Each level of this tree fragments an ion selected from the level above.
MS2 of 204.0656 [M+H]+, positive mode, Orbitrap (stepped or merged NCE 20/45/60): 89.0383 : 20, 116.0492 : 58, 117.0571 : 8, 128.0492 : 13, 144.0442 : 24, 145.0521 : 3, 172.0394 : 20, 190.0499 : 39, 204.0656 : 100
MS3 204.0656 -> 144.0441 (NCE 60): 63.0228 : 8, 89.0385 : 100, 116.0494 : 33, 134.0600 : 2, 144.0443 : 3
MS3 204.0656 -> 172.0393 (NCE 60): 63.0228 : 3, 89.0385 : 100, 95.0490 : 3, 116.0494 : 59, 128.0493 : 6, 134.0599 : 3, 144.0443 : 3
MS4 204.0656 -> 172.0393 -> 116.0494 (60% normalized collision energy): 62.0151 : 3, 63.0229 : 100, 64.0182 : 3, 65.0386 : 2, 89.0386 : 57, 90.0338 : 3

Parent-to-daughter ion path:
C11H10NO3+ -(C2H4O2)-> C9H6NO+
C11H10NO3+ -(CH4O)-> C10H6NO2+ -(C2O2)-> C8H6N+
FORMULA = C11H9NO3
SMILES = c1ccc2ncc(C(=O)O)c(OC)c2c1
